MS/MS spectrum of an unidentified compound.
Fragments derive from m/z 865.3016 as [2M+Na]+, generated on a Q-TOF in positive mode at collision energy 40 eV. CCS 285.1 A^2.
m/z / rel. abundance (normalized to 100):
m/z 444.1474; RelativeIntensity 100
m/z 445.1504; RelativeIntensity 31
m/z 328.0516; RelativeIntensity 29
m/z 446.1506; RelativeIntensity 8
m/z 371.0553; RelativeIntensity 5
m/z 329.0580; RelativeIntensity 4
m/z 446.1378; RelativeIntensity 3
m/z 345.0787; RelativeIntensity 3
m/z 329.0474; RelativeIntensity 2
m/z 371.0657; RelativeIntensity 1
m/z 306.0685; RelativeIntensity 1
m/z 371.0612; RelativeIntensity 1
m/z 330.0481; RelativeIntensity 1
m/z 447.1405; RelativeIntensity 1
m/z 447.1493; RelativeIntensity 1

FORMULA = C22H23N5O2S
SMILES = CC(C)(C)NC(=O)NC(=O)CSc1nnc(-c2ccccc2)c(-c2ccccc2)n1
